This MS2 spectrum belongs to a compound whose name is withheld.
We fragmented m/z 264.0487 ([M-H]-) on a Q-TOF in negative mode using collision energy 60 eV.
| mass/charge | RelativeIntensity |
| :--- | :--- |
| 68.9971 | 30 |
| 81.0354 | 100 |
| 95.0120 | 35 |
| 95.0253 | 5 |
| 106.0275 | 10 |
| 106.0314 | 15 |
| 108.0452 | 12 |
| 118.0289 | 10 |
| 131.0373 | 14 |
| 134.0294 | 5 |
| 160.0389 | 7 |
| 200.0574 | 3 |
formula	C10H10F3NO4
rdbe	5
groups	carboxylic acid; amide; furan; trifluoromethyl
smiles	Cc1ccoc1C(=O)NC(CC(=O)O)C(F)(F)F
